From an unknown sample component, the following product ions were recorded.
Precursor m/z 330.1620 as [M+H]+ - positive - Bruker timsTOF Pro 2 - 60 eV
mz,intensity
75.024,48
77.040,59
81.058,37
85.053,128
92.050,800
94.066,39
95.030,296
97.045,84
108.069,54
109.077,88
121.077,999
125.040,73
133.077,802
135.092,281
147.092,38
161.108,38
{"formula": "C18H20FN3O2", "smiles": "Cc1cccc(N2CCN(C(=O)COc3ccc(F)cc3)CC2)n1", "name": "2-(4-fluorophenoxy)-1-[4-(6-methylpyridin-2-yl)piperazin-1-yl]ethan-1-one"}
